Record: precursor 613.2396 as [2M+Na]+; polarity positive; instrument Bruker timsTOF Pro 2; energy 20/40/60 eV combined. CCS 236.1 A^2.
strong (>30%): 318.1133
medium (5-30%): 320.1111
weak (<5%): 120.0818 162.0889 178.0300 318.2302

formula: C15H21NO3S
smiles: O=C(O)CC1(NC(=O)CCc2ccsc2)CCCCC1
